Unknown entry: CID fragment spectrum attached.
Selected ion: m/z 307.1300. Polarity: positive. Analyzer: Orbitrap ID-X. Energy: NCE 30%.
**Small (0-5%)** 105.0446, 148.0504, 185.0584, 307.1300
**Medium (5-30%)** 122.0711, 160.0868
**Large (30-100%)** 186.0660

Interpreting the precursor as [M+H]+ gives M = 307.1300 - 1.0073, i.e. 306.1227 Da.
The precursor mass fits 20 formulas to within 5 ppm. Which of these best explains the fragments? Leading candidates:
C8H15F5N6O -0.1 ppm, 80%
C16H14N6O -0.6 ppm, 100%
C8H16ClFN10 -1.5 ppm, 100%
C13H15FN6O2 -4.3 ppm, 100%
Rather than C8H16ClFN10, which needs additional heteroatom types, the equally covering C16H14N6O is selected (-0.6 ppm, RDBE 13).
Main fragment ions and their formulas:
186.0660 C10H8N3O+, loss of C6H7N3
160.0868 C9H10N3+, loss of C7H5N3O
122.0711 C6H8N3+, loss of C10H7N3O
105.0446 C6H5N2+, loss of C10H10N4O
Fragment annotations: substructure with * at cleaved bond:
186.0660 *C(=O)c1cnn(-c2ccccc2)c1N
160.0868 *c1cnn(-c2ccccc2)c1N
122.0711 *NN=Cc1cccnc1
105.0446 *N=Cc1cccnc1
Verdict: 5-amino-1-phenyl-N'-(3-pyridinylmethylene)-1H-pyrazole-4-carbohydrazide, formula C16H14N6O, SMILES Nc1c(C(=O)NN=Cc2cccnc2)cnn1-c1ccccc1.
Be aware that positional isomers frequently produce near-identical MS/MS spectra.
